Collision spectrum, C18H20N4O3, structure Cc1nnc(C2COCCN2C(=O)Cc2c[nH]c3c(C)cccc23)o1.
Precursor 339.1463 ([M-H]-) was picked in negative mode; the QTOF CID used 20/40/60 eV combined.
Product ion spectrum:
| m/z | rel. int. |
|---|---|
| 81.0456 | 5 |
| 83.0243 | 3 |
| 130.0661 | 10 |
| 138.0672 | 14 |
| 142.0665 | 20 |
| 144.0816 | 52 |
| 170.0605 | 14 |
| 188.0717 | 46 |
| 297.1355 | 4 |
| 339.1463 | 100 |
CCS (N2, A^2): 178.1
